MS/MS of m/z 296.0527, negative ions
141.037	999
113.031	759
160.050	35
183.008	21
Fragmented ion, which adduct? [M-H]-
Neutral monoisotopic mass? 297.0606
Assigned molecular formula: C12H15N3O2S2
Which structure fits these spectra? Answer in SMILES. CCCc1nnc(SCc2ccc(C(=O)OC)s2)[nH]1
Identify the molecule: methyl 5-{[(5-propyl-4H-1,2,4-triazol-3-yl)sulfanyl]methyl}thiophene-2-carboxylate
Instrument: Bruker timsTOF Pro 2
Which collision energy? 60 eV
Collision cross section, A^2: 173.0
